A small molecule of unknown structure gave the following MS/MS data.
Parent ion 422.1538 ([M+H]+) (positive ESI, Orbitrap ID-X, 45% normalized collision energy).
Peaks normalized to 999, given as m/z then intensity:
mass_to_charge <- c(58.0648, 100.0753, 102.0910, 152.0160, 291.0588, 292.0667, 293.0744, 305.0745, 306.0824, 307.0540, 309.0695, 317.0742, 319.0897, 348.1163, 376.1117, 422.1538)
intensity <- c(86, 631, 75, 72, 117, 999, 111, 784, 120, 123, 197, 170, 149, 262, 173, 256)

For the [M+H]+ case the neutral comes to 422.1538 - 1.0073 = 421.1465 Da.
87 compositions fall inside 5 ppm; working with C23H23N3O3S (+1.2 ppm; RDBE 14).
Taking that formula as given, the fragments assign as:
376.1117 C21H18N3O2S+, loss of C2H6O
348.1163 C20H18N3OS+, loss of C3H6O2 (methyl acetate or propionic acid)
317.0742 C19H13N2OS+, loss of C4H11NO2
309.0695 C17H13N2O2S+, loss of C6H11NO
305.0745 C18H13N2OS+, loss of C5H11NO2
292.0667 C17H12N2OS+, loss of C6H12NO2
100.0753 C5H10NO+, loss of C18H14N2O2S; methylene-morpholinium
Fragment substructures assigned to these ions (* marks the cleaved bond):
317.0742 *CCCc1ccc2oc(-c3cc4sccc4cn3)cc(=N*)c2c1
309.0695 *Cc1ccc2oc(-c3cc4sccc4cn3)cc(=NO)c2c1
305.0745 *CCc1ccc2oc(-c3cc4sccc4cn3)cc(=N*)c2c1
292.0667 *Cc1ccc2oc(-c3cc4sccc4cn3)cc(=N*)c2c1
The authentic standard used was Foliglurax, C23H23N3O3S, SMILES ON=c1cc(-c2cc3sccc3cn2)oc2ccc(CCCN3CCOCC3)cc12.
